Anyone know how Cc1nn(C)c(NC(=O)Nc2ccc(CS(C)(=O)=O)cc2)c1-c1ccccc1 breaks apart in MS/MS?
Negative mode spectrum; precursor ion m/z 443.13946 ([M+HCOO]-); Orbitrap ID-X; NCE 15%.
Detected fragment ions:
major [>30%]: 78.98536 [CH3O2S-], 210.02225 [C9H8NO3S-], 397.13373 [C20H21N4O3S-] | moderate [5-30%]: 186.10297 [C11H12N3-]
